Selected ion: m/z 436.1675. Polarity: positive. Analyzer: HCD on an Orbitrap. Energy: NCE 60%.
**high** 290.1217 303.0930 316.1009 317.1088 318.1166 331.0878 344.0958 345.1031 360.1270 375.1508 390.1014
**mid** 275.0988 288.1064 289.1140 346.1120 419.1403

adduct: [M+H]+
neutral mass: 435.1594
formula: C24H22FN3O4
fragments: 375.1508 C23H20FN2O2+; 318.1166 C20H15FN2O+; 317.1088 C20H14FN2O+; 316.1009 C20H13FN2O+; 303.0930 C19H12FN2O+
rdbe: 15
smiles: CCC1(O)C(=O)OCc2c1cc1n(c2=O)Cc2c-1nc1cc(F)c(C)c3c1c2C(N)CC3
name: Exatecan
